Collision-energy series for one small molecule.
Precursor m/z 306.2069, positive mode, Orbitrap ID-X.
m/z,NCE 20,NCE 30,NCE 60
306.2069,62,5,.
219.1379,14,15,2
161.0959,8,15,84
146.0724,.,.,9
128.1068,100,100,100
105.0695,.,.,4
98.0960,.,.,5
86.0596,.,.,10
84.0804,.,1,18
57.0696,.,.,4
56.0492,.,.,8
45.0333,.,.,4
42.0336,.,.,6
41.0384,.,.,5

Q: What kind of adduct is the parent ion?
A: [M+H]+
Q: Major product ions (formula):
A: 219.1379 C14H19O2+; 161.0959 C11H13O+; 128.1068 C7H14NO+; 84.0804 C5H10N+
Q: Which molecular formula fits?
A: C18H27NO3
Q: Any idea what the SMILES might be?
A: CC(CN1CCOCC1)OC(=O)c1ccc(C(C)(C)C)cc1
